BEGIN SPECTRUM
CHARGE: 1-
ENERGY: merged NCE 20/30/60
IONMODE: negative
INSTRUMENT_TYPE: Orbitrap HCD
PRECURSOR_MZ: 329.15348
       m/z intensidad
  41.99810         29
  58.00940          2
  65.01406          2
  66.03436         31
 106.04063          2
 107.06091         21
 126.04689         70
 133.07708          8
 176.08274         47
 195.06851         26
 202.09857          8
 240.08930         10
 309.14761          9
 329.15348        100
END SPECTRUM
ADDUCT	[M-H]-
DIAGNOSTIC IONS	41.99810 = cyanate
FORMULA	C16H19FN6O
SMILES	Cc1ncnc(N2CCN(C(=O)c3cc(C4CC4)[nH]n3)CC2)c1F
